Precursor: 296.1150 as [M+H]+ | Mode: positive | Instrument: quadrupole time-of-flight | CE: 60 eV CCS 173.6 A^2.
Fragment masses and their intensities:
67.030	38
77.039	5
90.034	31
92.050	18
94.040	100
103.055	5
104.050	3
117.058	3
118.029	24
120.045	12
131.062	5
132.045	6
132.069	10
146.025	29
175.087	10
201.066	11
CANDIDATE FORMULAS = C15H13N5O2 (+2.7 ppm), C11H18FNO7 (+3.4 ppm), C11H21NO6S (-4.2 ppm), C9H15F2N5O4 (-5.0 ppm), C10H13F4N5O (+7.1 ppm); 29 CHNOPSFCl formulas within 10 ppm
FORMULA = C15H13N5O2
SMILES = Cc1cnc(-c2cccc(NC(=O)c3nccnc3N)c2)o1
